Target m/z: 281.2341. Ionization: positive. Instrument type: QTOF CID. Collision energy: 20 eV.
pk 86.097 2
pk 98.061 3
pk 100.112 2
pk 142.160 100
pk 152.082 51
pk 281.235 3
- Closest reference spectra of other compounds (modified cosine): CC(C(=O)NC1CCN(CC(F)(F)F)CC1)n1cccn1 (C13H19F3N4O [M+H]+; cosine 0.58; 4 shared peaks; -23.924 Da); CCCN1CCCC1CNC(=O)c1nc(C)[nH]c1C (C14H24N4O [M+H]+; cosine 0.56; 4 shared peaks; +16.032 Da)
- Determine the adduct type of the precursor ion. [M+H]+
- What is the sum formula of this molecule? C15H28N4O
- What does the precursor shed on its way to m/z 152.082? C8H19N
- Compound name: bis(2-methylpropyl)({[5-(pyrrolidin-1-yl)-1,3,4-oxadiazol-2-yl]methyl})amine
- Proposed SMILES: C1CCN(c2nnc(CN(CC(C)C)CC(C)C)o2)C1
